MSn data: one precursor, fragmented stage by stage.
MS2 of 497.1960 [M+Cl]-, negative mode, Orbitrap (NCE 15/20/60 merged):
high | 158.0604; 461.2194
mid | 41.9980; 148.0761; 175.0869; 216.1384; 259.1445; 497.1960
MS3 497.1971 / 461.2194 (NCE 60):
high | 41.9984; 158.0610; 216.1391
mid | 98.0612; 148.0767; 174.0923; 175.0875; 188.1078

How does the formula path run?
C26H30ClN4O4-, minus ClH gives C26H29N4O4-
Candidate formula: C26H30N4O4
Compound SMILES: Cc1cc(C)cc(C(=O)N2CCCC(C(=O)NCc3cccc(C4(C)NC(=O)NC4=O)c3)C2)c1
